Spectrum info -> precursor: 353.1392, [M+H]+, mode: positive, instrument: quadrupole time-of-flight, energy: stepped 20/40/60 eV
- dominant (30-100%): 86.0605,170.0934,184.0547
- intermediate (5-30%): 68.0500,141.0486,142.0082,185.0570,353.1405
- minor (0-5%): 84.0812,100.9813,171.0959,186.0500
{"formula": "C14H20N6O3S", "fragments": "184.0547 C7H10N3OS+; 170.0934 C7H12N3O2+; 86.0605 C4H8NO+", "groups": "alcohol, urea, pyrrolidine", "smiles": "Cc1noc(C2CC(O)CN2C(=O)Nc2nnc(CC(C)C)s2)n1"}
